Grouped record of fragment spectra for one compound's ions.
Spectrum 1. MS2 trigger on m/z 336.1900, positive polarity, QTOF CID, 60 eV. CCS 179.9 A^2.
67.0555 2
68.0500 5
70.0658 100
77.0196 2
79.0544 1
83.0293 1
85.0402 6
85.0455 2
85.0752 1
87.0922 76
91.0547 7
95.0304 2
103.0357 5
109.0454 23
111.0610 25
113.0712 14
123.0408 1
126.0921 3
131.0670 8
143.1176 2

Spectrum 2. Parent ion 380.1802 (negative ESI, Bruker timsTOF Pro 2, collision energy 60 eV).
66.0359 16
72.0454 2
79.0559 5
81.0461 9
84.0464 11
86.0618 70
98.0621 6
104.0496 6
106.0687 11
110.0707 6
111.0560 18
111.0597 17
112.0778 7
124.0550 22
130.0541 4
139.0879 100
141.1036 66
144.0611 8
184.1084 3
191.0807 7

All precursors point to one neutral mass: 335.1827 from 336.1900 as [M+H]+, 335.1820 from 380.1802 as [M+HCOO]-.
- State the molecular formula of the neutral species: C15H24F3N3O2
- Exercise: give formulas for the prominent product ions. from the [M+HCOO]- precursor, 141.1036 C7H13N2O-, 139.0879 C7H11N2O-, 124.0550 C7H7FN-, 111.0560 C5H7N2O-, 86.0618 C4H8NO-
- SMILES: CCC(=O)N1CCC(NC(=O)NC2CCCC(C(F)(F)F)C2)C1
- Known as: 3-(1-propanoylpyrrolidin-3-yl)-1-[3-(trifluoromethyl)cyclohexyl]urea
